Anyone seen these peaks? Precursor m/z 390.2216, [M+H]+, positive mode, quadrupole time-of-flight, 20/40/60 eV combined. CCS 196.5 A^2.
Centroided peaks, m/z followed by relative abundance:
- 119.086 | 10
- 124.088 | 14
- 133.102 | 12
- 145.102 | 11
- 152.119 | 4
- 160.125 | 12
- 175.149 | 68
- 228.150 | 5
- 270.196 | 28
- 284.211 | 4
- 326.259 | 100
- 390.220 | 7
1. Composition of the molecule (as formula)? C21H31N3O2S
2. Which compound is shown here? 3-[(4-tert-butyl-2,6-dimethylphenyl)methanesulfonyl]-4-cyclopropyl-5-(propan-2-yl)-4H-1,2,4-triazole
3. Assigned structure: Cc1cc(C(C)(C)C)cc(C)c1CS(=O)(=O)c1nnc(C(C)C)n1C1CC1
